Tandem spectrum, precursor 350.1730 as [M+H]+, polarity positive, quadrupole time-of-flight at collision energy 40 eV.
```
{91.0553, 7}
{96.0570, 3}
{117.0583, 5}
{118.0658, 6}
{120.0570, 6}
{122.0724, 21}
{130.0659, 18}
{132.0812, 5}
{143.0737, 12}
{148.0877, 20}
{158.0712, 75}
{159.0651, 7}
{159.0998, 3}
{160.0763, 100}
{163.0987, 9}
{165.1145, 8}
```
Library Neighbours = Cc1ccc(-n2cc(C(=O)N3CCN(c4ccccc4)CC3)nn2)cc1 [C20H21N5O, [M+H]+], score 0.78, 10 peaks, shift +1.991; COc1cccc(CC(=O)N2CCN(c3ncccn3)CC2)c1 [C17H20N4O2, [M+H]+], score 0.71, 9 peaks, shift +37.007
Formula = C18H19N7O
Fragments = 165.1145 C8H13N4+, 163.0987 C8H11N4+, 158.0712 C9H8N3+, 148.0877 C8H10N3+, 122.0724 C6H8N3+
Smiles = Cc1ccc(-n2cc(C(=O)N3CCN(c4cccnn4)CC3)nn2)cc1
